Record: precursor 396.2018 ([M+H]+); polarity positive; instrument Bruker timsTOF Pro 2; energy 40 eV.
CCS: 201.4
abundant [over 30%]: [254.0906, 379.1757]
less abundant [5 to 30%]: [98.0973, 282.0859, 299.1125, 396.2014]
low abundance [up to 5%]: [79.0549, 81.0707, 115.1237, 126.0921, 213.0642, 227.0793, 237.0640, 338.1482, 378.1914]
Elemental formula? C19H24F3N5O. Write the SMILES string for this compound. Cc1nn(-c2ccc(C(F)(F)F)cn2)c(C)c1CC(=O)N1CCCCC1CN.
